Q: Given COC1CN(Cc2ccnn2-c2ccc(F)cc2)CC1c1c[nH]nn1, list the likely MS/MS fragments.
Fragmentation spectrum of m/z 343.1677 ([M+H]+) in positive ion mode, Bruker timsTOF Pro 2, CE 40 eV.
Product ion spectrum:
strong (>30%): 148.0562 175.0671
medium (5-30%): 135.0490
weak (<5%): 121.0452 128.0498 155.0610 158.0407 174.0596
